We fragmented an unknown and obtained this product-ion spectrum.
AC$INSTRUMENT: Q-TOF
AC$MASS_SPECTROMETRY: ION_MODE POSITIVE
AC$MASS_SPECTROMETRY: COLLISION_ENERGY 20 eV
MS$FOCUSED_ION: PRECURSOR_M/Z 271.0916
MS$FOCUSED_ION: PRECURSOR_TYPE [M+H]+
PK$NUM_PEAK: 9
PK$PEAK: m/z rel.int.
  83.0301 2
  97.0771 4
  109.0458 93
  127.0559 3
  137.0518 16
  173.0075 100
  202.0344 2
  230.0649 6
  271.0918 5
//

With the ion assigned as [M+H]+, the free molecule has mass 271.0916 - 1.0073 = 270.0843.
Taking C12H15FN2O2S from the 28 candidates at 10 ppm (+1.8 ppm error, RDBE 6).
The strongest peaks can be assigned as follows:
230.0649 C10H13FNO2S+, loss of C2H3N
173.0075 C7H6FO2S+, loss of C5H10N2
109.0458 C7H6F+, loss of C5H10N2O2S; fluorobenzyl
97.0771 C5H9N2+, loss of C7H7FO2S
Substructures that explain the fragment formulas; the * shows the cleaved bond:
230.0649 *CN(CC)S(=O)(=O)c1ccc(C)c(F)c1
173.0075 *S(=O)(=O)c1ccc(C)c(F)c1
109.0458 *c1ccc(C)c(F)c1
97.0771 *N(CC)CCC#N
The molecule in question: N-(2-cyanoethyl)-N-ethyl-3-fluoro-4-methylbenzene-1-sulfonamide (C12H15FN2O2S), SMILES CCN(CCC#N)S(=O)(=O)c1ccc(C)c(F)c1.
Isomeric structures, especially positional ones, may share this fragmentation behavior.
